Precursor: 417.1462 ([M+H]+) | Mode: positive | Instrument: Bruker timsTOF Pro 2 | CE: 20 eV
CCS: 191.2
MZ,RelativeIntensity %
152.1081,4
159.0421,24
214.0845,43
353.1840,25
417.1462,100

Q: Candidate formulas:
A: C19H23F3N2O3S (+1.9 ppm), C18H25FN2O6S (-6.8 ppm), C19H29O6PS (-8.0 ppm), C26H21FO4 (-8.3 ppm); 191 CHNOPSFCl formulas within 10 ppm
Q: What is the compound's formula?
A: C19H23F3N2O3S
Q: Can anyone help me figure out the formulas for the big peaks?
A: 159.0421 C8H6F3+
Q: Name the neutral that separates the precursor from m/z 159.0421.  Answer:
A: C11H18N2O3S
Q: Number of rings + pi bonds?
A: 8
Q: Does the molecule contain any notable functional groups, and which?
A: lactam; sulfonamide; benzene ring; piperidine; trifluoromethyl
Q: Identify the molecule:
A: 1-cyclopropyl-6-{[3-(trifluoromethyl)phenyl]methanesulfonyl}-decahydro-1,6-naphthyridin-2-one
Q: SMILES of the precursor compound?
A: O=S(=O)(Cc1cccc(C(F)(F)F)c1)N1CCC2C(CCC(=O)N2C2CC2)C1
